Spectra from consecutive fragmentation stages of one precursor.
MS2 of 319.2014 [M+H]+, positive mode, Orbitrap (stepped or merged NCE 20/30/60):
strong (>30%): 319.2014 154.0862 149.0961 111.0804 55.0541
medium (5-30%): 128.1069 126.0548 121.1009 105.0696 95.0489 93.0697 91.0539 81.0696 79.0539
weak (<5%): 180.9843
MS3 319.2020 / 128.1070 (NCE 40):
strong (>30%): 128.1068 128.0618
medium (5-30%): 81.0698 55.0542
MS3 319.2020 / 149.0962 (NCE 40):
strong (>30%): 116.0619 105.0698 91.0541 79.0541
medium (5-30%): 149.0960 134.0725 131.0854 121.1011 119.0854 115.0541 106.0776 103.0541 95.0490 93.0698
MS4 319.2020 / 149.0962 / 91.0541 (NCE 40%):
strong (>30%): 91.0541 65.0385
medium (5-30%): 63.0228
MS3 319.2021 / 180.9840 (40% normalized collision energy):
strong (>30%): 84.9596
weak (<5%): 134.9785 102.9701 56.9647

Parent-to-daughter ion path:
C18H27N2O3+, minus C11H13NO2 gives C7H14NO+
C18H27N2O3+, minus C8H14N2O2 gives C10H13O+, minus C3H6O gives C7H7+
- Provide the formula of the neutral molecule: C18H26N2O3
- Report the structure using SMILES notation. Cc1cc(CCNC(=O)N2CCC3(CCOC3)C2)cc(C)c1O
